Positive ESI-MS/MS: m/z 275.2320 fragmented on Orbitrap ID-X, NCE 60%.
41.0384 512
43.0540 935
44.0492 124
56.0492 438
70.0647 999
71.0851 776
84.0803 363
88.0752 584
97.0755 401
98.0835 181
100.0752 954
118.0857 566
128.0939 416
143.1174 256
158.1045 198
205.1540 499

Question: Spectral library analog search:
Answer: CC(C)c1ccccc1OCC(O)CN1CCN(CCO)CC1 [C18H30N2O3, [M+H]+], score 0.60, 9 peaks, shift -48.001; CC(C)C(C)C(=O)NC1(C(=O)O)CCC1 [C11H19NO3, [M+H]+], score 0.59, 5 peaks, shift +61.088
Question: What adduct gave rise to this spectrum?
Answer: [M+H]+
Question: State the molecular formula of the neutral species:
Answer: C14H30N2O3
Question: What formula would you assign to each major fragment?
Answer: 100.0752 C5H10NO+, 70.0647 C4H8N+, 43.0540 C3H7+
Question: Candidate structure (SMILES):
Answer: C(C)(C)(CC)OCC(O)CN1CCN(CCO)CC1
